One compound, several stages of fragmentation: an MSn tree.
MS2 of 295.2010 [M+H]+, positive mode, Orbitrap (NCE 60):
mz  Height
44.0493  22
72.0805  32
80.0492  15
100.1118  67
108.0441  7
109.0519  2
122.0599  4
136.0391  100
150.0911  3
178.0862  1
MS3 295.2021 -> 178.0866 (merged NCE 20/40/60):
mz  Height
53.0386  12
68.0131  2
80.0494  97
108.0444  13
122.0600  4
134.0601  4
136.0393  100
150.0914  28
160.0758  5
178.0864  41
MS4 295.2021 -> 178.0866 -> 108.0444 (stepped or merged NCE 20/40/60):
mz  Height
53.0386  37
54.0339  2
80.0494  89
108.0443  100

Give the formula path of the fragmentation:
C16H27N2O3+ -(C6H15NO)-> C10H12NO2+ -(C4H6O)-> C6H6NO+
1. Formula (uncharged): C16H26N2O3
2. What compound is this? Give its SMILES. CCCOc1cc(N)ccc1C(=O)OCCN(CC)CC
3. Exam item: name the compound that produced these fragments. Propoxycaine
